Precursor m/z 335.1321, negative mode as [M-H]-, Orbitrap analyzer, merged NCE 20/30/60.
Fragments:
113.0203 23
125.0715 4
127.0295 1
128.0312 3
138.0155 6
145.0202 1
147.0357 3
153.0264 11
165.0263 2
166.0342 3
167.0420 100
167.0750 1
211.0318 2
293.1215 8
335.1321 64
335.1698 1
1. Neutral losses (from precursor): C2H2O (ketene) to 293.1215
2. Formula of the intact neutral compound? C16H18F2N4O2
3. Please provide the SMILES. CC(=O)N1CCC(NC(=O)Cn2cnc3cc(F)c(F)cc32)CC1
